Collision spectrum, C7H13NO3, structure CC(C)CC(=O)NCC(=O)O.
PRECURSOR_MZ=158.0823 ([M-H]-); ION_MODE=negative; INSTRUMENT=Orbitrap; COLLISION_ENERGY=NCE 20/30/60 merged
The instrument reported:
30-100% at m/z 74.0242 [C2H4NO2-].
5-30% at m/z 114.0921 [C6H12NO-] 158.0821 [C7H12NO3-].
0-5% at m/z 72.0450 [C3H6NO-] 98.0607 [C5H8NO-].
